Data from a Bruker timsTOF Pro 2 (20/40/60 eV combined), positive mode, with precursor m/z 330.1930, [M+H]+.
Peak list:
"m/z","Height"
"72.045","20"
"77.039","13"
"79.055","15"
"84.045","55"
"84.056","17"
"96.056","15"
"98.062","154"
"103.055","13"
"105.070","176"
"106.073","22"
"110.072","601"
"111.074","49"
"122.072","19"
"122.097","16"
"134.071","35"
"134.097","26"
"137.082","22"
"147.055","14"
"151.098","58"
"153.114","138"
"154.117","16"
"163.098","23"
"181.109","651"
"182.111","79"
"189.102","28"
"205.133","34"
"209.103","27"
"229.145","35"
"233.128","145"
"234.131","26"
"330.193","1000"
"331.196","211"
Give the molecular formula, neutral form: C17H23N5O2. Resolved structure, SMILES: Cc1n[nH]c(C2CN(CC(=O)NCCc3ccccc3)CCO2)n1. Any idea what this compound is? 2-[2-(3-methyl-1H-1,2,4-triazol-5-yl)morpholin-4-yl]-N-(2-phenylethyl)acetamide.
